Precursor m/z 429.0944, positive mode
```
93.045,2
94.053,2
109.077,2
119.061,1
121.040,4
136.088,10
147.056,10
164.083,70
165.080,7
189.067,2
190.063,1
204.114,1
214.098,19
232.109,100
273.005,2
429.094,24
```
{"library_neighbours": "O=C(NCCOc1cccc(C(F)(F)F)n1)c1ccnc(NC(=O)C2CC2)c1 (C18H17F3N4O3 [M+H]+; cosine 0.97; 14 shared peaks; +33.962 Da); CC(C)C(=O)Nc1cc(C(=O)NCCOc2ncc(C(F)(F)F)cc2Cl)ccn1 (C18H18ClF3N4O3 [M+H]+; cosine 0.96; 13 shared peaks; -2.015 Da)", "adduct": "[M+H]+", "candidate_formulas": "C18H16ClF3N4O3 (+1.9 ppm), C11H21ClF4N6OS2 (+6.6 ppm), C23H16ClF3N2O (-7.5 ppm); 303 CHNOPSFCl formulas within 10 ppm", "formula": "C18H16ClF3N4O3", "precursor_ion": "C18H17ClF3N4O3+", "smiles": "O=C(NCCOc1ncc(C(F)(F)F)cc1Cl)c1ccnc(NC(=O)C2CC2)c1", "instrument": "Bruker timsTOF Pro 2", "collision_energy": "20/40/60 eV combined", "ccs": "197.4"}
